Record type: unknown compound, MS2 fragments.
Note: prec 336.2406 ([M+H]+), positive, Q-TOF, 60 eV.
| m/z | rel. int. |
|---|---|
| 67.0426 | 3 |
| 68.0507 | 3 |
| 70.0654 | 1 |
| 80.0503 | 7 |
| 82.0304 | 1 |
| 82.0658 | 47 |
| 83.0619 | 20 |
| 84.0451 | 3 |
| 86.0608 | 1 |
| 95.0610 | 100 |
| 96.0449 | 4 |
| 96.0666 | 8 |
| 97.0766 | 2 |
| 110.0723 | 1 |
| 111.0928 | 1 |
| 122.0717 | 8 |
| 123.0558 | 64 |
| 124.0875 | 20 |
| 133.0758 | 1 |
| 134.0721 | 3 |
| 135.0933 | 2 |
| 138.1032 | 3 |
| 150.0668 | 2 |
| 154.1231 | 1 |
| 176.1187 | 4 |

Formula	C17H29N5O2
Smiles	CC(C)C(=O)NC1CCN(C(=O)C(c2cncn2C)N(C)C)CC1
